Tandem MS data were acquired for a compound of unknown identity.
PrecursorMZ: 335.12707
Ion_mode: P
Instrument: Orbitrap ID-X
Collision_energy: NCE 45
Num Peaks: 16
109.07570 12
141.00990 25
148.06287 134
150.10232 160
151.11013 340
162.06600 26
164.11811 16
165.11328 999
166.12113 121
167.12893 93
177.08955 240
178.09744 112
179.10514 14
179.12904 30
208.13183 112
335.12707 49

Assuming [M+H]+, subtracting the adduct gives 335.12707 - 1.0073 = 334.1198 Da for the neutral.
Elemental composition C16H19ClN4O2 (+0.4 ppm, RDBE 9), picked from 38 formulas within 5 ppm.
Given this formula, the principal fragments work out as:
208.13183 C10H16N4O+, loss of C6H4ClO
178.09744 C9H12N3O+, loss of C7H8ClNO
167.12893 C8H15N4+, loss of C8H5ClO2
166.12113 C8H14N4+, loss of C8H6ClO2
165.11328 C8H13N4+, loss of C8H7ClO2
151.11013 C8H13N3+, loss of C8H7ClNO2
150.10232 C8H12N3+, loss of C8H8ClNO2
Proposed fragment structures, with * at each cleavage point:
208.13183 *CC(=O)NCc1cc(C)nc(N(C)C)n1
167.12893 *NCc1cc(C)nc(N(C)C)n1
166.12113 *NCc1cc(C)nc(N(C)C)n1
165.11328 *NCc1cc(C)nc(N(C)C)n1
Result: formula C16H19ClN4O2, SMILES Cc1cc(CNC(=O)COc2ccc(Cl)cc2)nc(N(C)C)n1
